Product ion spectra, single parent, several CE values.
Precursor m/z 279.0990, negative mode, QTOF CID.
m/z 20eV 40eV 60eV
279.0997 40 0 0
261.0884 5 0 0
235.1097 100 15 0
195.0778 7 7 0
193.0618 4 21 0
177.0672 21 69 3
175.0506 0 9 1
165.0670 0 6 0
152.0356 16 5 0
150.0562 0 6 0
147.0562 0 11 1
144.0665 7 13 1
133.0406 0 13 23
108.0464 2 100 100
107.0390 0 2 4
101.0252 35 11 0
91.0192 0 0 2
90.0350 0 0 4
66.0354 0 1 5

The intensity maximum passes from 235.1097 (C12H15N2O3-) at low energy to 108.0464 (C6H6NO-) at high energy.
Which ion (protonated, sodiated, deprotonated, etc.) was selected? [M-H]-
Identify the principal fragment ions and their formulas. 235.1097 C12H15N2O3-, 193.0618 C9H9N2O3-, 177.0672 C9H9N2O2-, 152.0356 C7H6NO3-, 147.0562 C8H7N2O-, 144.0665 C6H10NO3-, 133.0406 C7H5N2O-, 108.0464 C6H6NO-
What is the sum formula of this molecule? C13H16N2O5
Deduced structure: Cc1ccc(C(=O)N2CCOCC2CC(=O)O)c(=O)[nH]1
